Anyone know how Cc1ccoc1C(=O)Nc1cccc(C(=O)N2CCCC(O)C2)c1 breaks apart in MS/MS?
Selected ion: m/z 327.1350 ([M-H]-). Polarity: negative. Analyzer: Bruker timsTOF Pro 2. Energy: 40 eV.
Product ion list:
strong (>30%): 81.0342 [C5H5O-] 175.0511 [C9H7N2O2-] 199.0881 [C12H11N2O-] 227.0833 [C13H11N2O2-] 327.1335 [C18H19N2O4-]
medium (5-30%): 98.0593 [C5H8NO-] 145.0418 [C8H5N2O-]
Collision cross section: 189.4
